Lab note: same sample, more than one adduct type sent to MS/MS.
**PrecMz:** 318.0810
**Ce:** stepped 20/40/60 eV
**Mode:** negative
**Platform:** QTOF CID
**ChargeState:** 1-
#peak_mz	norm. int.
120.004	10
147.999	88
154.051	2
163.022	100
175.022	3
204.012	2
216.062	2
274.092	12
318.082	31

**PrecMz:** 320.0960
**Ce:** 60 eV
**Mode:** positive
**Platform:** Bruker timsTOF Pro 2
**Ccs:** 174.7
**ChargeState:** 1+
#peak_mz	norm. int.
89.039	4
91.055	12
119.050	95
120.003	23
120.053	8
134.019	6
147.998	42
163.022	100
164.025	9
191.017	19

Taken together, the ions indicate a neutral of 319.0883 from 318.0810 as [M-H]-, 319.0887 from 320.0960 as [M+H]+.
From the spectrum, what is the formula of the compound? C16H17NO4S. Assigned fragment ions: from the [M-H]- precursor, 274.092 C15H16NO2S-; 163.022 C9H7OS-; 147.999 C8H4OS-; 120.004 C7H4S-. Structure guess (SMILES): COc1ccc2cc(C(=O)NC(CC3CC3)C(=O)O)sc2c1.
